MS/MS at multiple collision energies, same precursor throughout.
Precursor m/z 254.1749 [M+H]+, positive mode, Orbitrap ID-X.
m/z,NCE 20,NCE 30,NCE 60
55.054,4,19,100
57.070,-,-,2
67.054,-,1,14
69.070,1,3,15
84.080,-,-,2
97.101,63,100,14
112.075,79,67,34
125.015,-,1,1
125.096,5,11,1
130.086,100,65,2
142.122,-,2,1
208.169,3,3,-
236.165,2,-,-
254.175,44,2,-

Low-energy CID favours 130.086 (C6H12NO2+), whereas high-energy CID favours 55.054 (C4H7+).
formula	C14H23NO3
smiles	O=C(O)C1CCC(NC(=O)C2CCCCCC2)C1
